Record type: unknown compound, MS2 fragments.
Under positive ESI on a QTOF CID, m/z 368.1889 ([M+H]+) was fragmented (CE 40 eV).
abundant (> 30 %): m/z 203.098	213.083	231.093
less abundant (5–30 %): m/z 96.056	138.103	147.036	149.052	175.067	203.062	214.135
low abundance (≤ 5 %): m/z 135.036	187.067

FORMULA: C20H22FN5O
SMILES: CC1CC1c1cc(NC(=O)C2CCN(c3ccc(C#N)cc3F)CC2)[nH]n1
